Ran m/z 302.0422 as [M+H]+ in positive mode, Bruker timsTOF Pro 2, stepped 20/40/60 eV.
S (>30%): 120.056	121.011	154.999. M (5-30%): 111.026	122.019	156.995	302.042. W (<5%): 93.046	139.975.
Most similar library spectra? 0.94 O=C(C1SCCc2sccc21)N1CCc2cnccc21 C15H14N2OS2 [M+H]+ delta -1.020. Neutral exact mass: 301.0344. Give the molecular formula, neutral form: C14H11N3OS2. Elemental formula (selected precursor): C14H12N3OS2+. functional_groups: amide, nitrile, thioether, pyridine, thiophene. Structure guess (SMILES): N#Cc1cnccc1NC(=O)C1SCCc2sccc21.
